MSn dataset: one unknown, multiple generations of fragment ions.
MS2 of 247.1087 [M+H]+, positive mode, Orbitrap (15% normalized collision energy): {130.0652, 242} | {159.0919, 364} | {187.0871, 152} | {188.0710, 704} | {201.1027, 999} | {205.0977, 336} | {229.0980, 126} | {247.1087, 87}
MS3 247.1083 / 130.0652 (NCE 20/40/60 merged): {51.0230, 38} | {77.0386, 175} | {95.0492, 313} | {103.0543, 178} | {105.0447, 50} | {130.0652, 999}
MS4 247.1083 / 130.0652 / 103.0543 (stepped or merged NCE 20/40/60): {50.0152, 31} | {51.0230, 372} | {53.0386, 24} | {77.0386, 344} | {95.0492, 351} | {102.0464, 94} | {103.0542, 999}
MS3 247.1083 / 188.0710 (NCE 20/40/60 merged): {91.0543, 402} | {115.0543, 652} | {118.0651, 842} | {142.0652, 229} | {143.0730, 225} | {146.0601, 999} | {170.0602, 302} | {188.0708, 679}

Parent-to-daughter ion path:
C13H15N2O3+, minus C4H7NO3 gives C9H8N+, minus CHN gives C8H7+
C13H15N2O3+, minus C2H5NO gives C11H10NO2+
Based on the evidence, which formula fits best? C13H14N2O3. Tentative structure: CC(=O)NC(Cc1c[nH]c2ccccc12)C(=O)O. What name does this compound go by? N-Acetyl-L-tryptophan.
